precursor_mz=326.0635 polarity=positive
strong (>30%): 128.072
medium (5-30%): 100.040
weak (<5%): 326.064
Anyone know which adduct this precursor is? [M+H]+
Candidate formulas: C13H15N3O3S2 (+2.3 ppm), C16H6F3N5 (-4.0 ppm), C7H17F2N3O5S2 (-4.8 ppm), C12H10F2N5O2P (+6.8 ppm); 83 CHNOPSFCl formulas within 10 ppm
What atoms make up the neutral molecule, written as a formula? C13H15N3O3S2
Parent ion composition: C13H16N3O3S2+
Major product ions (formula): 128.072 C6H10NO2+, 100.040 C4H6NO2+
2D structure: Cc1ccsc1-c1nnc(SCCCN2CCOC2=O)o1
MS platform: Bruker timsTOF Pro 2
Collision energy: 20 eV
Collision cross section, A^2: 174.4
